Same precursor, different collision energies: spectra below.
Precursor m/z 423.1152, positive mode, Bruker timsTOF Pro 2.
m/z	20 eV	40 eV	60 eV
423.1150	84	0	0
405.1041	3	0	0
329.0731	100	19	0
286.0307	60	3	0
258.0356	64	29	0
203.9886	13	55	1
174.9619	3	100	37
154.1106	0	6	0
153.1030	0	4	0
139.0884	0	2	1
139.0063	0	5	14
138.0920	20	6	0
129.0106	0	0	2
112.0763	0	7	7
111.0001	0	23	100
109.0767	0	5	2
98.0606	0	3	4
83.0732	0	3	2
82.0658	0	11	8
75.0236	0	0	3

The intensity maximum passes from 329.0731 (C14H18ClN2O3S+) at low energy to 111.0001 (C6H4Cl+) at high energy.
adduct	[M+H]+
fragments	329.0731 C14H18ClN2O3S+; 286.0307 C12H13ClNO3S+; 258.0356 C11H13ClNO2S+; 203.9886 C7H7ClNO2S+; 174.9619 C6H4ClO2S+; 138.0920 C8H12NO+; 111.0001 C6H4Cl+; 82.0658 C5H8N+
formula	C20H23ClN2O4S
smiles	O=C(NCCOc1ccccc1)C1CCN(S(=O)(=O)c2ccc(Cl)cc2)CC1
